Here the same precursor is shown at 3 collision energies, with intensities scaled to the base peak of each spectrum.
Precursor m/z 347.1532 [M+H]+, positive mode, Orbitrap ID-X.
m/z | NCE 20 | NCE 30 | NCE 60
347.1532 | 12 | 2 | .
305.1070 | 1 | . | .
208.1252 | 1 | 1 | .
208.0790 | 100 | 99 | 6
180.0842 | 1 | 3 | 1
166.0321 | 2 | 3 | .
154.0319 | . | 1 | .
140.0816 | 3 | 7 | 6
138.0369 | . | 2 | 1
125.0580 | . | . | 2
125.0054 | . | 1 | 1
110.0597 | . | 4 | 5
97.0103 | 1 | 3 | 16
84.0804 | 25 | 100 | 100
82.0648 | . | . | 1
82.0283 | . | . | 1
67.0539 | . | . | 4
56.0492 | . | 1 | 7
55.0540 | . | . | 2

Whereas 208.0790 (C11H14NOS+) is the most intense fragment under gentle conditions, 84.0804 (C5H10N+) prevails under harsh ones.
{"formula": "C17H22N4O2S", "smiles": "CN(C)c1nccnc1OC1CCCN(C(=O)Cc2cccs2)C1"}
